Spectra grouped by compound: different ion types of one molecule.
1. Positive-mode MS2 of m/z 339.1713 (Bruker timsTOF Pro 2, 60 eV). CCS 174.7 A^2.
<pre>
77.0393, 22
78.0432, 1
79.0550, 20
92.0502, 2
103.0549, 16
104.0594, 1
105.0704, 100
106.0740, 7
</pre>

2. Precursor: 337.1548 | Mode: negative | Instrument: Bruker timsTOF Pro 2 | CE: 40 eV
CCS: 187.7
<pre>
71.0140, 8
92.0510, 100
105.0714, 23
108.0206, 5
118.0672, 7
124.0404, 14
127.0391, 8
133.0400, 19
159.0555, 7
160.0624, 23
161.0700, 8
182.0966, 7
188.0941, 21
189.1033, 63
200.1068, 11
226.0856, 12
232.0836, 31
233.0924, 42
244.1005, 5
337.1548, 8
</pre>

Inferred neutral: 338.1640 from 339.1713 as [M+H]+; 338.1621 from 337.1548 as [M-H]-
- Empirical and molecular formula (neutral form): C20H22N2O3
- Fragment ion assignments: from the [M+H]+ precursor, 105.0704 C8H9+; 103.0549 C8H7+; 79.0550 C6H7+; 77.0393 C6H5+
- Compound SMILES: Cc1ccccc1CN(Cc1ccccn1)C(=O)C1CC(C(=O)O)C1
